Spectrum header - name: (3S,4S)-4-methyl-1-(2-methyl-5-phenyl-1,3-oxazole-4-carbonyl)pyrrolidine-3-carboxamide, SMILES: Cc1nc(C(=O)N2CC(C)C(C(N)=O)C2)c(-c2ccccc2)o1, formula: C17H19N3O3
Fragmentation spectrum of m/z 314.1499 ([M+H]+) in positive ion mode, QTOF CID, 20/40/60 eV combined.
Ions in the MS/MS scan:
abundant [above 30% of base peak]: [105.034,186.056,314.150]
less abundant [5-30%]: [77.039,103.055,130.066,158.060]
low abundance [below 5%]: [155.082,204.066,297.124]
CCS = 174.1
